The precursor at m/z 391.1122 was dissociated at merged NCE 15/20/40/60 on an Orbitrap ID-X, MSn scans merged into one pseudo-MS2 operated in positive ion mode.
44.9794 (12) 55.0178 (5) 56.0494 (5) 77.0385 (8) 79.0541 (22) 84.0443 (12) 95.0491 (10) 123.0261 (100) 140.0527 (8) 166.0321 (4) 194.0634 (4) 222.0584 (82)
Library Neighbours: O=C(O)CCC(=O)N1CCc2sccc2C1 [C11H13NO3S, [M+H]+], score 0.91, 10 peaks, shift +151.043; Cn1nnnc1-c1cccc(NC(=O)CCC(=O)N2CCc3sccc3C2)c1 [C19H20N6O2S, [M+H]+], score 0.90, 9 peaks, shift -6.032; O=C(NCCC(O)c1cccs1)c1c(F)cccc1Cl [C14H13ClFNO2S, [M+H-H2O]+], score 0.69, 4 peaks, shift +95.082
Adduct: [M+H]+
Formula: C19H19FN2O4S
Precursor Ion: C19H20FN2O4S+
Smiles: O=C(CCC(=O)N1CCc2sccc2C1)NC(C(=O)O)c1ccccc1F
